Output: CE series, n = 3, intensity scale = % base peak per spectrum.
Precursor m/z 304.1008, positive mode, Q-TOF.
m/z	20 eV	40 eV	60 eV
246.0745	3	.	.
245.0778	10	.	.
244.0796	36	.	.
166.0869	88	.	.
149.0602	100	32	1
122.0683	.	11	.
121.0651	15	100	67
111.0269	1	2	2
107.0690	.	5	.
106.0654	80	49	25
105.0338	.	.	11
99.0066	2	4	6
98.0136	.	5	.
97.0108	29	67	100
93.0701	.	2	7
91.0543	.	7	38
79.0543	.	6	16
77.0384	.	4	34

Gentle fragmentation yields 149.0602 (C9H9O2+) as the main ion, while stronger fragmentation makes 97.0108 (C5H5S+) the main ion.
Q: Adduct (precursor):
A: [M+H]+
Q: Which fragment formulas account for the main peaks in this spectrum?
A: 244.0796 C14H14NOS+; 166.0869 C9H12NO2+; 149.0602 C9H9O2+; 121.0651 C8H9O+; 106.0654 C7H8N+; 105.0338 C7H5O+; 97.0108 C5H5S+; 91.0543 C7H7+
Q: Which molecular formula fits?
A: C16H17NO3S
Q: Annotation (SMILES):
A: COC(=O)C(NC(=O)CCc1cccs1)c1ccccc1
